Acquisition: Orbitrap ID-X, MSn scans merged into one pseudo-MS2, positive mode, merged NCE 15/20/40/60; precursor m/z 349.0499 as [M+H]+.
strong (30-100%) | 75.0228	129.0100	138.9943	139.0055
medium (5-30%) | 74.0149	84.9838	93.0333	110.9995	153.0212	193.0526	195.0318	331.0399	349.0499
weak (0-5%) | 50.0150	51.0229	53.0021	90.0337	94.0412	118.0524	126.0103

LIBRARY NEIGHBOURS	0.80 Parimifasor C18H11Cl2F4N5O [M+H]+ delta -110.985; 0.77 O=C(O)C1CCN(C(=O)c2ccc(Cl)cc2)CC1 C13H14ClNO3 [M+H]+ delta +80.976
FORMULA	C17H14Cl2N2O2
GROUPS	amide, alcohol, benzene ring, aryl chloride
SMILES	CC1=NN(C(=O)c2ccccc2Cl)C(O)(c2ccc(Cl)cc2)C1
